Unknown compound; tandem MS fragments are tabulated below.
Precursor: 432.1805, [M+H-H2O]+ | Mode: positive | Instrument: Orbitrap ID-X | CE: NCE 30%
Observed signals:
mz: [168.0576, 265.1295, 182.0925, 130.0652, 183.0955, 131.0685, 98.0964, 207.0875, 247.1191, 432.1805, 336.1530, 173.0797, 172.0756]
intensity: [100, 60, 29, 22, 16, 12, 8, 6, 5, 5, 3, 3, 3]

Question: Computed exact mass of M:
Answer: 449.1830
Question: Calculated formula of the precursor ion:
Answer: C21H27ClN5O3+
Question: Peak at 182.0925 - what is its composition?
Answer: C8H12N3O2+
Question: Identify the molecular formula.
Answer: C21H28ClN5O4
Question: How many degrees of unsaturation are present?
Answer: 10
Question: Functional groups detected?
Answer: amide, alcohol, urea, benzene ring, morpholine, pyrazole, aryl chloride
Question: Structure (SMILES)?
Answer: O=C(NCC(C)(O)c1cccc(Cl)c1)Nc1cnn(CC(=O)N2CC(C)OC(C)C2)c1
